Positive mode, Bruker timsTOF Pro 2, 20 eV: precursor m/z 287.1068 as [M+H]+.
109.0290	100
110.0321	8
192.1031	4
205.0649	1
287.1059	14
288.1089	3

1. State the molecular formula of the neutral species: C12H18N2O4S
2. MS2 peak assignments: 192.1031 C11H14NO2+, 109.0290 C6H5O2+
3. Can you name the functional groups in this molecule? amide; sulfonamide; piperidine; furan
4. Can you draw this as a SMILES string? c1(C)occc1C(=O)N1CCC(NS(C)(=O)=O)CC1
